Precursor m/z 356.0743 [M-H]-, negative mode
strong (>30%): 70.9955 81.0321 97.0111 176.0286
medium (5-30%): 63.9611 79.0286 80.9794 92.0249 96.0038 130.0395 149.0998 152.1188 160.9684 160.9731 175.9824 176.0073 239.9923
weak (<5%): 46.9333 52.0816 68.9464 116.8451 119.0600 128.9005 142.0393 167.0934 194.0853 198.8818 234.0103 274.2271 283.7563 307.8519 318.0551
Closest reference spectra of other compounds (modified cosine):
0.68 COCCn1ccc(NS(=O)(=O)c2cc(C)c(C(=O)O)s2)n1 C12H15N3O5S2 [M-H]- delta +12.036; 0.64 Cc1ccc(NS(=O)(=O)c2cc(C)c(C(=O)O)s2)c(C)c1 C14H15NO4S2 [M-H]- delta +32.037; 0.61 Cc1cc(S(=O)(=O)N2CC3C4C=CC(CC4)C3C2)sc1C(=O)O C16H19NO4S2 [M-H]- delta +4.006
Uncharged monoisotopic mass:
357.0817
Write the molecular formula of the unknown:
C14H19N3O4S2
Q: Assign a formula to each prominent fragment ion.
239.9923 C8H6N3O2S2-, 160.9731 C5H5O2S2-, 152.1188 C8H14N3-, 97.0111 C5H5S-, 96.0038 C5H4S-, 92.0249 C4H2N3-, 80.9794 C4HS-, 79.0286 C4H3N2-
Putative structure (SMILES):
Cc1cc(S(=O)(=O)Nc2ccn(CCC(C)C)n2)sc1C(=O)O
MS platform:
Bruker timsTOF Pro 2
CE:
60 eV
Collision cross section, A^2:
254.1
